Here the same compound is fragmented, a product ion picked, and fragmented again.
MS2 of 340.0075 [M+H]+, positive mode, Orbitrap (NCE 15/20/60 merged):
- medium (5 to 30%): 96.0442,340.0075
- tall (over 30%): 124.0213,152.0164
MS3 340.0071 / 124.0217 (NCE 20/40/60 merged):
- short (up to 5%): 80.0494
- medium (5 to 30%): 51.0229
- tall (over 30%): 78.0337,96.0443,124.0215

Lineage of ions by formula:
C14H12Cl2N3OS+, minus C8H6Cl2N2O gives C6H6NS+
formula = C14H11Cl2N3OS
smiles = N(N=Cc1ccc(Cl)c(Cl)c1)C(=O)CSc1ccccn1
